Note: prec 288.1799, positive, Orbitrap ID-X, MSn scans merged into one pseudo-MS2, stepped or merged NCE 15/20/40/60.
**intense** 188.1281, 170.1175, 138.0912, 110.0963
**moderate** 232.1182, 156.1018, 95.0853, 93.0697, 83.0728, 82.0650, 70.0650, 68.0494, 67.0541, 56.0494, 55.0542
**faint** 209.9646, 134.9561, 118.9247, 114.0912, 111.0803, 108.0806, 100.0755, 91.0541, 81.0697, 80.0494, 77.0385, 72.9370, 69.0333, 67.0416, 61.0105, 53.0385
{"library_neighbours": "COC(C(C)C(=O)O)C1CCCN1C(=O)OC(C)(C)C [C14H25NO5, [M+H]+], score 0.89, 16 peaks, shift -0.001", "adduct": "[M+H]+", "candidate_formulas": "C14H25NO5 (-2.3 ppm), C10H21F4N5 (-2.4 ppm), C15H26FNOS (+2.5 ppm)", "formula": "C14H25NO5", "fragments": "188.1281 C9H18NO3+, 170.1175 C9H16NO2+, 138.0912 C8H12NO+, 110.0963 C7H12N+, 82.0650 C5H8N+", "neutral_losses": "C5H8O2 (a Boc group, as isobutene + CO2) to 188.1281", "diagnostic_ions": "70.0650 = pyrrolinium (proline/pyrrolidine immonium)", "rdbe": "3", "name": "N-Boc-dolaproine-methyl", "smiles": "COC(=O)C(C)C(O)C1CCCN1C(=O)OC(C)(C)C"}
